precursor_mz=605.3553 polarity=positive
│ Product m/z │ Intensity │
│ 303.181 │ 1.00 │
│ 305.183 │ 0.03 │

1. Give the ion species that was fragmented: [2M+H]+
2. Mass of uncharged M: 302.1743
3. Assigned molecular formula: C16H22N4O2
4. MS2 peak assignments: 303.181 C16H23N4O2+
5. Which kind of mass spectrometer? Bruker timsTOF Pro 2
6. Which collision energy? stepped 20/40/60 eV
7. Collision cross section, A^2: 270.1
